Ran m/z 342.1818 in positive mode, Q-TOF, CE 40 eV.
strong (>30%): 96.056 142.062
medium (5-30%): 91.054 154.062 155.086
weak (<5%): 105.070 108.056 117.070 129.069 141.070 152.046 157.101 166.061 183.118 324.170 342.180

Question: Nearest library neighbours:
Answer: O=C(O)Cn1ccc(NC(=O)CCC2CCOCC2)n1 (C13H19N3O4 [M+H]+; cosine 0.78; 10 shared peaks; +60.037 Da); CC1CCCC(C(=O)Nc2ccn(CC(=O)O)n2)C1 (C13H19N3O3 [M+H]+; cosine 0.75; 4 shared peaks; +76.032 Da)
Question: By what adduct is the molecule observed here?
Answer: [M+H]+
Question: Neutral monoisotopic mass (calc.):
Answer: 341.1739
Question: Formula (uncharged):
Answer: C19H23N3O3
Question: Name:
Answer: 2-{3-[2-(4-phenylcyclohexyl)acetamido]-1H-pyrazol-1-yl}acetic acid
Question: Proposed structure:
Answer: c1ccccc1C1CCC(CC(=O)Nc2ccn(CC(=O)O)n2)CC1
